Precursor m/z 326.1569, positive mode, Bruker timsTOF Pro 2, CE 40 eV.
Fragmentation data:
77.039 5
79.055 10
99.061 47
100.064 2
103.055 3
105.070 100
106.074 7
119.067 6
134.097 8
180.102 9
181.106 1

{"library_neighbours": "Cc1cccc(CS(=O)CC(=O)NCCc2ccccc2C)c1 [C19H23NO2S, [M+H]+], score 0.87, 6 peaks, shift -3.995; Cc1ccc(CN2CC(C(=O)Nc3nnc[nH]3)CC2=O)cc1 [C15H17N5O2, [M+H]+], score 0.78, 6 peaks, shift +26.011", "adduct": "[M+H]+", "candidate_formulas": "C17H21F2NO3 (+2.1 ppm), C11H24ClN5O4 (-6.3 ppm), C15H20F5NO (+9.6 ppm); 32 CHNOPSFCl formulas within 10 ppm", "formula": "C17H21F2NO3", "fragments": "119.067 C6H9F2+; 105.070 C8H9+; 99.061 C6H8F+", "groups": "carboxylic acid; amide; benzene ring", "smiles": "c1(CCN(CC(=O)O)C(=O)C2CCC(F)(F)CC2)ccccc1", "name": "2-[1-(4,4-difluorocyclohexyl)-N-(2-phenylethyl)formamido]acetic acid"}
